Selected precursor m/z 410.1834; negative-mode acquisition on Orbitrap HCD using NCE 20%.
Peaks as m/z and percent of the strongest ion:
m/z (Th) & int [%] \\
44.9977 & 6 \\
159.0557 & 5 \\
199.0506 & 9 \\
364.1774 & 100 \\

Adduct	[M+HCOO]-
Formula	C20H23N5O2
Fragments	364.1774 C20H22N5O2-, 199.0506 C11H7N2O2-, 159.0557 C9H7N2O-
Smiles	n1(CC(=O)N2CCCC(c3cc(C)[nH]n3)C2)cc(C(N)=O)c2ccccc21
